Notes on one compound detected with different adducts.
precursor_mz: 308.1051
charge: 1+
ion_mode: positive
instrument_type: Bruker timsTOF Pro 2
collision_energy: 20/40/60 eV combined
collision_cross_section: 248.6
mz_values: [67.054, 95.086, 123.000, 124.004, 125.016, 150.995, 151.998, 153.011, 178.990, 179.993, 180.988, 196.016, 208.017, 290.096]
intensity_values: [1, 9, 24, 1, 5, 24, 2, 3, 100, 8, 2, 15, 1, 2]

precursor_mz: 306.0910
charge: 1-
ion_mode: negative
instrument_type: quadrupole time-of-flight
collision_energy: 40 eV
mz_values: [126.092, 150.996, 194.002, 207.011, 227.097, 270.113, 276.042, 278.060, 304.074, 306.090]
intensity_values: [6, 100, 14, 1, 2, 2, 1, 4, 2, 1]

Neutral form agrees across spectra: 307.0978 from 308.1051 as [M+H]+, 307.0983 from 306.0910 as [M-H]-.
- Suggest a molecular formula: C16H18ClNO3
- Can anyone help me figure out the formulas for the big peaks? from the [M+H]+ precursor, 196.016 C9H7ClNO2+; 178.990 C9H4ClO2+; 150.995 C8H4ClO+; 123.000 C7H4Cl+; 95.086 C7H11+
- 2D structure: O=C(NCCC1(CO)CCC1)c1ccc(Cl)c2occc12
- Give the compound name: 7-chloro-N-{2-[1-(hydroxymethyl)cyclobutyl]ethyl}-1-benzofuran-4-carboxamide
